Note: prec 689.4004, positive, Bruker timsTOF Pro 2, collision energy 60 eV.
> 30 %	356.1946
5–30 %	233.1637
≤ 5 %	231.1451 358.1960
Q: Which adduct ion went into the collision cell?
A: [2M+Na]+
Q: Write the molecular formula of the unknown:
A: C18H27N3O3
Q: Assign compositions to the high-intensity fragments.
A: 356.1946 C18H27N3NaO3+, 233.1637 C14H21N2O+
Q: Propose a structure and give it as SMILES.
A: Cc1cc(CC(=O)N2CCCC(C(=O)N3CCC(C)CC3)C2)no1
